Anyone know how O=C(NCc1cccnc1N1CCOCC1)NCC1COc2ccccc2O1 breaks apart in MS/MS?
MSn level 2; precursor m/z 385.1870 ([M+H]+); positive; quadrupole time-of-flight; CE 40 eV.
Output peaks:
major: 165.103 [C9H13N2O+] 177.103 [C10H13N2O+]
moderate: 121.077 [C7H9N2+] 133.077 [C8H9N2+] 134.084 [C8H10N2+] 147.092 [C9H11N2+] 149.072 [C8H9N2O+] 149.108 [C9H13N2+] 220.109 [C11H14N3O2+]
minor: 92.050 [C6H6N+] 159.093 [C10H11N2+]
CCS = 187.6
